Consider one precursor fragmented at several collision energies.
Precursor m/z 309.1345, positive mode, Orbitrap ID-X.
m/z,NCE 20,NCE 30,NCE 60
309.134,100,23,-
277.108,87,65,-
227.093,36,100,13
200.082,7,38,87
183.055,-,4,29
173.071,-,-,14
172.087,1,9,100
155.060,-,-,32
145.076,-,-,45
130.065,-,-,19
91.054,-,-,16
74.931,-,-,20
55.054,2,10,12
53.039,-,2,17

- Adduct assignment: [M+H]+
- Candidate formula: C17H16N4O2
- Give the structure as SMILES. COCC#CCn1cnc2c(cnn2-c2ccc(C)cc2)c1=O
